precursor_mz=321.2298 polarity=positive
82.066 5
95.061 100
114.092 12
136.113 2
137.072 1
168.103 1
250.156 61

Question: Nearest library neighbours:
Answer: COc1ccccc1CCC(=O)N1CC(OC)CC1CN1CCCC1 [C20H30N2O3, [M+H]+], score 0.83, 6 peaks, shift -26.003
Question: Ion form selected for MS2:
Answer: [M+H]+
Question: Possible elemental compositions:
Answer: C14H29FN4O3 (+0.5 ppm), C17H28N4O2 (+4.1 ppm), C10H25FN10O (+8.9 ppm); 12 CHNOPSFCl formulas within 10 ppm
Question: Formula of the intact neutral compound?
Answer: C17H28N4O2
Question: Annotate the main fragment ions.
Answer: 250.156 C13H20N3O2+; 114.092 C6H12NO+; 95.061 C5H7N2+
Question: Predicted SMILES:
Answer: COC1CC(CN2CCCC2)N(C(=O)CCc2cnn(C)c2)C1
Question: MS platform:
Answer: Bruker timsTOF Pro 2
Question: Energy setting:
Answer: 40 eV
